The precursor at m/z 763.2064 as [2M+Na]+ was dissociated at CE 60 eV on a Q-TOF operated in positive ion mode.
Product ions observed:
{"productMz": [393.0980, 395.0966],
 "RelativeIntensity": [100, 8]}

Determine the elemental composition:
C20H19ClN2O3
Can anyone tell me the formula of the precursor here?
C40H38Cl2N4NaO6+
